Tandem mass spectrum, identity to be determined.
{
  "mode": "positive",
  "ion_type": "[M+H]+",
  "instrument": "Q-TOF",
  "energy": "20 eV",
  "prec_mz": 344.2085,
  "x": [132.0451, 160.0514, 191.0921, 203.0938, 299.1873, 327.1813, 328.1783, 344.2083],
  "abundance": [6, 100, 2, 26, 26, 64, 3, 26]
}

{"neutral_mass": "343.2008", "fragments": "327.1813 C18H23N4O2+; 299.1873 C17H23N4O+; 203.0938 C10H11N4O+; 160.0514 C8H6N3O+", "formula": "C18H25N5O2", "rdbe": "9", "groups": "amide; benzene ring", "smiles": "C1(CCN(CC(N)=O)C(=O)c2ccc3c(c2)nnn3C)CCCCC1"}
